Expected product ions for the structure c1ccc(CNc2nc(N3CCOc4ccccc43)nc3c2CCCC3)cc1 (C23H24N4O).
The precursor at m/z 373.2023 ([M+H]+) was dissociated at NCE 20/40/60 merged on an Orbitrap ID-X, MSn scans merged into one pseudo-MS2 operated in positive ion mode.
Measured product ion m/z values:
91.054/1.00 = C7H7+
281.140/0.82 = C16H17N4O+
265.145/0.81 = C16H17N4+
373.202/0.71 = C23H25N4O+
237.114/0.52 = C14H13N4+
149.095/0.45 = C8H11N3+
253.109/0.43 = C14H13N4O+
65.039/0.43 = C5H5+
267.124/0.26 = C15H15N4O+
148.087/0.21 = C8H10N3+
79.054/0.21 = C6H7+
131.060/0.15 = C8H7N2+
